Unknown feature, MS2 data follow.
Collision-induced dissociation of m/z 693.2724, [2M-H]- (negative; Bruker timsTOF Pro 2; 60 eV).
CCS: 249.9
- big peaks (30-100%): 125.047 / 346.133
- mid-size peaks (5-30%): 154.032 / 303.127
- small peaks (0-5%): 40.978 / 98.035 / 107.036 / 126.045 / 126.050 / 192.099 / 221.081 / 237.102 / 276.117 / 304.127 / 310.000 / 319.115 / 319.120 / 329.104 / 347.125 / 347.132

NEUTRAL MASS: 347.1394
PRECURSOR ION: C32H35F2N10O6-
FRAGMENTS: 303.127 C15H16FN4O2-, 125.047 C4H5N4O-
FORMULA: C16H18FN5O3
RDBE: 10
GROUPS: amide; phenol; benzene ring; piperidine; imidazole; aryl fluoride
SMILES: NC(=O)c1ncn(C2CCN(C(=O)c3c(O)cccc3F)CC2)c1N
